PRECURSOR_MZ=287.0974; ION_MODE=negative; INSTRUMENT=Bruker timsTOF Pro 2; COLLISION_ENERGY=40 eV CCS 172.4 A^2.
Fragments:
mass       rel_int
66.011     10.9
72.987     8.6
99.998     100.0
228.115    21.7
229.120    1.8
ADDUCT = [M-H]-
NEUTRAL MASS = 288.1045
PRECURSOR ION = C14H15N4OS-
FORMULA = C14H16N4OS
NAME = 1-[(1,2,3,4-tetrahydronaphthalen-1-yl)methyl]-3-(1,3,4-thiadiazol-2-yl)urea
SMILES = c1nnc(NC(=O)NCC2CCCc3ccccc32)s1
